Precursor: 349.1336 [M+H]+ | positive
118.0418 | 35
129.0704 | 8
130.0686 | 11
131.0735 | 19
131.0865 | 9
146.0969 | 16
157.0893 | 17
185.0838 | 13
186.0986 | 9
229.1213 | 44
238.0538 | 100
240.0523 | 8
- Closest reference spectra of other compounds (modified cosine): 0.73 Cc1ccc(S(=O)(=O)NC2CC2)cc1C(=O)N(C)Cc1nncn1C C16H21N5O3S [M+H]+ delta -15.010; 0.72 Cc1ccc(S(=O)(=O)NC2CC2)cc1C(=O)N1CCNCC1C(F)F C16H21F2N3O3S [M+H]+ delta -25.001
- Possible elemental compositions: C16H26ClO4P (+1.7 ppm), C16H20N4O3S (+2.0 ppm), C10H21N8O2PS (+5.0 ppm), C15H23Cl2FN4 (-5.9 ppm); 88 CHNOPSFCl formulas within 10 ppm
- Chemical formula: C16H20N4O3S
- Interpreted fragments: 238.0538 C11H12NO3S+
- Fragment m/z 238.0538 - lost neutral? C5H9N3
- Write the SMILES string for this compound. c1cc(S(=O)(=O)NC2CC2)cc(C(=O)Nc2cc(C)nn2C)c1C
- MS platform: Bruker timsTOF Pro 2
- Which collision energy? 40 eV
- CCS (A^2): 186.3
